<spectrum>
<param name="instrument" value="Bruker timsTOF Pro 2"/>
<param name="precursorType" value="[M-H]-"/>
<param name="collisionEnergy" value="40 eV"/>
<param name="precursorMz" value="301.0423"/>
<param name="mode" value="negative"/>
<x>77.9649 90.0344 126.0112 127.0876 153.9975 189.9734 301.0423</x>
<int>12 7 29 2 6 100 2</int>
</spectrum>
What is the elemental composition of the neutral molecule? C12H15ClN2O3S. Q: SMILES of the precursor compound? CC1NC(=O)CCC1NS(=O)(=O)c1ccccc1Cl.
